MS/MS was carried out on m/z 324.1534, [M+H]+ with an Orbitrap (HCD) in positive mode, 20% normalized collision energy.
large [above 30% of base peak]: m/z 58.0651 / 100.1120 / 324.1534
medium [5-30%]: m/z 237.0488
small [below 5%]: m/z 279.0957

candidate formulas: C19H21N3S (+1.6 ppm), C17H23FNO2P (+3.3 ppm), C11H25N5O2S2 (+3.6 ppm), C8H21ClF3N7O (+4.0 ppm); 18 CHNOPSFCl formulas within 5 ppm
formula: C19H21N3S
fragments: 237.0488 C14H9N2S+, 100.1120 C6H14N+, 58.0651 C3H8N+
name: Cyamemazine
smiles: CC(CN(C)C)CN1c2ccccc2Sc2ccc(C#N)cc21
